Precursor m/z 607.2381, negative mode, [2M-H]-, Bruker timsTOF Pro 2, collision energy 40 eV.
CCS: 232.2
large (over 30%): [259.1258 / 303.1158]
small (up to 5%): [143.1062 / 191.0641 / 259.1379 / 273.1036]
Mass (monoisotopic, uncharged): 304.1223
Which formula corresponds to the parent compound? C16H17FN2O3
Annotated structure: Cc1ccc(F)c2[nH]c(C(=O)N3CCC(C)(C(=O)O)C3)cc12
